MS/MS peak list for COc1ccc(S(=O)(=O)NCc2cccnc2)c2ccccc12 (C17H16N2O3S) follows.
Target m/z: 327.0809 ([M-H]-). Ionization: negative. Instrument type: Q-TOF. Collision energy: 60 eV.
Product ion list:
247.089 = 17
170.063 = 4
170.060 = 4
168.044 = 3
158.038 = 6
143.050 = 70
142.043 = 100 C10H6O-
114.051 = 3
114.048 = 10 C9H6-
103.031 = 2
78.035 = 5 C5H4N-
64.971 = 41 HO2S-
63.963 = 10 O2S-
Ion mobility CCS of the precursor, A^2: 175.8
